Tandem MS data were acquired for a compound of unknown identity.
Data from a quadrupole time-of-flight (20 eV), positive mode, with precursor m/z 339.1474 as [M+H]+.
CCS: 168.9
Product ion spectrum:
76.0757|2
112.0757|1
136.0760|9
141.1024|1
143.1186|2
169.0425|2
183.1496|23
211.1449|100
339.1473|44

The [M+H]+ assignment implies a neutral mass of 339.1474 - 1.0073 = 338.1401 Da.
Taking C17H23ClN2O3 from the 52 candidates at 10 ppm (+1.2 ppm error, RDBE 7).
Diagnostic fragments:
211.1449 C11H19N2O2+, loss of C6H5ClO
183.1496 C10H19N2O+, loss of C7H5ClO2
136.0760 C8H10NO+, loss of C9H14ClNO2
Pieces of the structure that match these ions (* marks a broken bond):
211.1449 *C(C)(C)C(=O)N1CC2OCCN(C)C2C1
Match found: C17H23ClN2O3 / CN1CCOC2CN(C(=O)C(C)(C)Oc3ccc(Cl)cc3)CC21
